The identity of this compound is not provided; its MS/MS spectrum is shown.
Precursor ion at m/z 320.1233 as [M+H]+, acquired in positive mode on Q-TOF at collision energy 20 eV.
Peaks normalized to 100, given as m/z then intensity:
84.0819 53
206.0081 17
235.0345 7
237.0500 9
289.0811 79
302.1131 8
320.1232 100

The [M+H]+ assignment implies a neutral mass of 320.1233 - 1.0073 = 319.1160 Da.
47 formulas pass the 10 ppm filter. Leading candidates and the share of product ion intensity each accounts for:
C10H18ClN7O3 +0.2 ppm, 100%
C16H18FN3OS +1.8 ppm, 100%
C15H17N3O5 -2.5 ppm, 100%
C11H13N9O3 +5.9 ppm, 100%
Coverage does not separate C16H18FN3OS from C15H17N3O5; the formula is C16H18FN3OS (+1.8 ppm, RDBE 9).
Identify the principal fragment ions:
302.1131 C16H17FN3S+, loss of water (H2O)
289.0811 C15H14FN2OS+, loss of methylamine (CH5N)
237.0500 C11H10FN2OS+, loss of C5H9N
235.0345 C11H8FN2OS+, loss of C5H11N
206.0081 C10H5FNOS+, loss of C6H14N2
84.0819 C5H10N+, loss of C11H9FN2OS; tetrahydropyridinium (piperidine type)
Matched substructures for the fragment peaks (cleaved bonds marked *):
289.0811 *C1CCCN(C(=O)c2csc(-c3ccccc3F)n2)C1
206.0081 *C(=O)c1csc(-c2ccccc2F)n1
Top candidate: 1-[2-(2-fluorophenyl)-1,3-thiazole-4-carbonyl]-N-methylpiperidin-3-amine, C16H18FN3OS, SMILES CNC1CCCN(C(=O)c2csc(-c3ccccc3F)n2)C1
